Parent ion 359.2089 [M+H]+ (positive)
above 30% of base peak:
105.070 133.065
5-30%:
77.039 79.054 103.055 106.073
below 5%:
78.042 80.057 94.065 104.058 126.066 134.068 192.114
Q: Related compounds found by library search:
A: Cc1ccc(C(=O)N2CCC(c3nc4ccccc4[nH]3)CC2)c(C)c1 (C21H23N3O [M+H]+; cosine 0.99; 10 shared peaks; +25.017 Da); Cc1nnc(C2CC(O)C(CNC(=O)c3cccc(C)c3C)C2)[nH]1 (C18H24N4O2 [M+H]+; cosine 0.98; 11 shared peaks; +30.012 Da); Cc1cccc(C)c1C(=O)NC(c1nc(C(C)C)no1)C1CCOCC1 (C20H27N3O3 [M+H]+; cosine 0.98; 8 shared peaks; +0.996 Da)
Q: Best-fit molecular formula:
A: C19H26N4O3
Q: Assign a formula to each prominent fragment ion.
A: 133.065 C9H9O+, 105.070 C8H9+, 103.055 C8H7+, 79.054 C6H7+, 77.039 C6H5+
Q: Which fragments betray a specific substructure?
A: 77.039 = phenyl
Q: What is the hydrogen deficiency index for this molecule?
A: 9
Q: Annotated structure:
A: Cc1cc(C)cc(C(=O)NCC2CC(c3nn(C)c(=O)n3C)CC2O)c1
Q: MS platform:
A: Bruker timsTOF Pro 2
Q: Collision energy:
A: 60 eV
Q: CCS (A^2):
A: 192.9
